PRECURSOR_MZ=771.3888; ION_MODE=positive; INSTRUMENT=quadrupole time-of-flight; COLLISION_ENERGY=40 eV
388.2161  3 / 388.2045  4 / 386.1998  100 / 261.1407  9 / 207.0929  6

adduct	[2M+H]+
formula	C20H24FN5O2
precursor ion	C40H49F2N10O4+
fragments	207.0929 C11H12FN2O+
rdbe	11
smiles	Cn1cc(C(=O)NC2CCN(C3CCN(c4ccccc4F)C3=O)CC2)cn1
